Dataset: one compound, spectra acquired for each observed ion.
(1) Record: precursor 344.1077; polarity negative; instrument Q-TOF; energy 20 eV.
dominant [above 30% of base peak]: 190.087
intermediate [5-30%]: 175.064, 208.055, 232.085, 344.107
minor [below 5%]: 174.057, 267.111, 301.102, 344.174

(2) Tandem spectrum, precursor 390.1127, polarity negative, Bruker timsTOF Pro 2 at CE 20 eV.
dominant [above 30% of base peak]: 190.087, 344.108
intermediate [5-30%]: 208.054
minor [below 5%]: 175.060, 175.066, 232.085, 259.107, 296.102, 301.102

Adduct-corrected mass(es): 345.1150 from 344.1077 as [M-H]-, 345.1145 from 390.1127 as [M+HCOO]-.
Question: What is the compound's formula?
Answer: C17H19N3O3S
Question: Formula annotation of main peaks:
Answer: from the [M-H]- precursor, 190.087 C11H12NO2-, 175.064 C10H9NO2-
Question: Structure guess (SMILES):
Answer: COc1cccc2cc(C(C)NC(=O)NC(C)c3nccs3)oc12
